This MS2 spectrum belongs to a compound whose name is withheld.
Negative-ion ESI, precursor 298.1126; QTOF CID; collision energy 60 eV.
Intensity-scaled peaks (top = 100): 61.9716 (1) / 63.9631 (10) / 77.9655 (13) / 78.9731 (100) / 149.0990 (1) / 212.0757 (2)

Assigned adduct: [M-H]-. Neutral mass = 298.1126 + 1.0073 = 299.1199 Da.
Of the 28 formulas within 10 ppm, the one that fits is C14H21NO4S (+2.5 ppm, RDBE 5).
Formulas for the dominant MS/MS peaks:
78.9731 HNO2S-, loss of C14H19O2
77.9655 NO2S-, loss of C14H20O2
63.9631 O2S-, loss of C14H20NO2
Structure: Cc1cc(C)c(C)c(S(=O)(=O)NCCCC(=O)O)c1C (C14H21NO4S).
